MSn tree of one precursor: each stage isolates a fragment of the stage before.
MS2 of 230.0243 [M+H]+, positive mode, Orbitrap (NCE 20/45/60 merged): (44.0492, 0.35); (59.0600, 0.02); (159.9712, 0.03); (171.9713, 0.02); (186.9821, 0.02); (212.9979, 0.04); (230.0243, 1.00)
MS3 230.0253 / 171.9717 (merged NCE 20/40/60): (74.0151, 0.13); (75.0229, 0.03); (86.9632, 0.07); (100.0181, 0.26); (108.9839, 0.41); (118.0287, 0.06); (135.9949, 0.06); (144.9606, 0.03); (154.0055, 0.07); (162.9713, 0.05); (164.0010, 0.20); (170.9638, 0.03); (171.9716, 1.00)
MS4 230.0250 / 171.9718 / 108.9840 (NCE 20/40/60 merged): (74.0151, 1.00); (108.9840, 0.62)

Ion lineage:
C9H10Cl2N3+, minus C2H6N2 gives C7H4Cl2N+, minus CH2ClN gives C6H2Cl+
1. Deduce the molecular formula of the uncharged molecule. C9H9Cl2N3
2. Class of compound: Benzene and substituted derivatives / Halobenzenes
3. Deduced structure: Clc1cccc(Cl)c1NC1=NCCN1
4. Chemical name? clonidine
